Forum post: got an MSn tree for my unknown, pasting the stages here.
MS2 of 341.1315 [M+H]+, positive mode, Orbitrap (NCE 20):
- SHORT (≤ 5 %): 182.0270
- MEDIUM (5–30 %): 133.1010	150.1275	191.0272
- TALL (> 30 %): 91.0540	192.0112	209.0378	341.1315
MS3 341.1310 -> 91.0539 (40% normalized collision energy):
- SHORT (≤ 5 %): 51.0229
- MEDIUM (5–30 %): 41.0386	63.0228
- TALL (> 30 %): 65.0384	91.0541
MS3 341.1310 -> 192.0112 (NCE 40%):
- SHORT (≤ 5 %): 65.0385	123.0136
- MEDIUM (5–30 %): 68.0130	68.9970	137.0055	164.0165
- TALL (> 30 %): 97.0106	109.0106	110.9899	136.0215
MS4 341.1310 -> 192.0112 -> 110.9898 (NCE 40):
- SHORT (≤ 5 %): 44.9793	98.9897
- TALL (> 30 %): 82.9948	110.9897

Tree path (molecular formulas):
C19H21N2O2S+ -(C12H14N2O2S)-> C7H7+
C19H21N2O2S+ -(C10H15N)-> C9H6NO2S+
Question: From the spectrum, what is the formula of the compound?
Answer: C19H20N2O2S
Question: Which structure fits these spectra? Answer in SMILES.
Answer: CC(CCc1ccccc1)NC(=O)Cc1cc(-c2cccs2)on1
